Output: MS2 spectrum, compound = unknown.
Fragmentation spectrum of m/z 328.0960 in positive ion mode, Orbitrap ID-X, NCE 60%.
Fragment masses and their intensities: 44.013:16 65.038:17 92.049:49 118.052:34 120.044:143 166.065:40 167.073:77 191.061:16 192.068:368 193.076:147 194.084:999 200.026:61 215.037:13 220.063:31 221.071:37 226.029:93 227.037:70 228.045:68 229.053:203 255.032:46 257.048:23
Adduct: [M+H]+
Neutral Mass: 327.0887
Precursor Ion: C16H15ClN5O+
Formula: C16H14ClN5O
Rdbe: 12
Groups: amide, benzene ring, pyridine, aryl chloride
Smiles: n1nc(C(=O)NCC)c(-c2cccnc2)n1-c1cccc(Cl)c1
Name: 1-(3-CHLOROPHENYL)-N-ETHYL-5-(PYRIDIN-3-YL)-1H-1,2,3-TRIAZOLE-4-CARBOXAMIDE
